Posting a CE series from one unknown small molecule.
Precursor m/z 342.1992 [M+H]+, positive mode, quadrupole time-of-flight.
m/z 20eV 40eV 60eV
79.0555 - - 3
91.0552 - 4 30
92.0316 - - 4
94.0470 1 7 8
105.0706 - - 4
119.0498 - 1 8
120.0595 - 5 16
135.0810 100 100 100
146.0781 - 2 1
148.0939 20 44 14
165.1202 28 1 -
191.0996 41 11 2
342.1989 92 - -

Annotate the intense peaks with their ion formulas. 191.0996 C8H13F2N2O+; 165.1202 C7H15F2N2+; 148.0939 C7H12F2N+; 135.0810 C9H11O+. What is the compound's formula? C17H25F2N3O2. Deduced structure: COc1ccc(CNC(=O)NC2CCN(CC(F)F)CC2)cc1C.
